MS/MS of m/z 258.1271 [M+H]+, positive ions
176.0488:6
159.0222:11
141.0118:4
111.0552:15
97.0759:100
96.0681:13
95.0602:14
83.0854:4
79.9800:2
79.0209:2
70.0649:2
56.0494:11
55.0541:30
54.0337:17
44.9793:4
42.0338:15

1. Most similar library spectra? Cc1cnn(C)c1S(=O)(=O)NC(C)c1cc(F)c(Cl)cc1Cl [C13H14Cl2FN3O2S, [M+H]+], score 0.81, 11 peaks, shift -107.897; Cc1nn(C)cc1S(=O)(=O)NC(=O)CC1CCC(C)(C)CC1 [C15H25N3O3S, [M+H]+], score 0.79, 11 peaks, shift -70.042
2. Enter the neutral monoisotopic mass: 257.1198
3. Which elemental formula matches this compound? C11H19N3O2S
4. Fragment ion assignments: 97.0759 C5H9N2+; 95.0602 C5H7N2+; 55.0541 C4H7+; 54.0337 C3H4N+; 42.0338 C2H4N+
5. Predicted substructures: sulfonamide, pyrazole
6. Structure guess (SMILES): O=S(=O)(NCC1CCCC1)c1c(C)n[nH]c1C
7. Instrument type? Orbitrap ID-X
8. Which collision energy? NCE 60
